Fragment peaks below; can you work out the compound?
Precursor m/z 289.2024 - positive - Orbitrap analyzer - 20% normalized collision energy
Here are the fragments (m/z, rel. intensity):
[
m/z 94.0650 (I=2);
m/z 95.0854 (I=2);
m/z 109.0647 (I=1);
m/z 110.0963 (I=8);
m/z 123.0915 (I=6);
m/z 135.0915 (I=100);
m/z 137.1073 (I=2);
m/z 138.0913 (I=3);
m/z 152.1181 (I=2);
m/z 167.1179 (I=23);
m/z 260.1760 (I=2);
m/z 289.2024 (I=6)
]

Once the [M+H]+ adduct is accounted for, M = 289.2024 - 1.0073 = 288.1951 Da.
Neutral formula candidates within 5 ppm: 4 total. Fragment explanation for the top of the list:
C16H24N4O +0.4 ppm, 100%
C16H32S2 +2.0 ppm, 1%
C13H25FN4O2 -3.6 ppm, 32%
Fragment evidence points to C16H24N4O; deviation +0.4 ppm, 7 rings plus double bonds.
Fragment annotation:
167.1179 C9H15N2O+, loss of C7H10N2
135.0915 C8H11N2+, loss of C8H14N2O
123.0915 C7H11N2+, loss of C9H14N2O
110.0963 C7H12N+, loss of C9H13N3O
Likely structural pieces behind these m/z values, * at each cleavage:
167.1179 *CNC(=O)C1NCC12CCCC2
135.0915 *Cc1c(C2CC2)cnn1C
123.0915 *c1c(C2CC2)cnn1C
110.0963 *C1NCC12CCCC2
The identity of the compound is Cn1ncc(C2CC2)c1CNC(=O)C1NCC12CCCC2, formula C16H24N4O.
